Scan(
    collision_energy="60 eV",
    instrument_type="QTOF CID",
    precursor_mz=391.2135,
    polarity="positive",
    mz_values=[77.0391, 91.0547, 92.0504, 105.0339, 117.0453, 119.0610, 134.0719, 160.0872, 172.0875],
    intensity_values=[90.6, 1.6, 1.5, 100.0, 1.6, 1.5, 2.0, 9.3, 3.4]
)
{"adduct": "[M+H]+", "formula": "C23H26N4O2", "fragments": "160.0872 C9H10N3+; 105.0339 C7H5O+; 77.0391 C6H5+", "name": "rac-2-{[(2R,3S)-2-(1-benzoylpiperidin-4-yl)oxolan-3-yl]amino}-6-methylpyridine-3-carbonitrile", "smiles": "Cc1ccc(C#N)c(NC2CCOC2C2CCN(C(=O)c3ccccc3)CC2)n1"}
